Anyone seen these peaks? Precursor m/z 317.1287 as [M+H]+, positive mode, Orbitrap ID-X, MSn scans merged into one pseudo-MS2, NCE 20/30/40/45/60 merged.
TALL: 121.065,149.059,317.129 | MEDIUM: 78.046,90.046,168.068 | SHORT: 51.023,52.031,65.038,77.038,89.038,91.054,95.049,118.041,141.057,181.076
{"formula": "C20H16N2O2", "smiles": "CC(=O)Oc1ccc(Cn2cnc3cc4ccccc4cc32)cc1"}
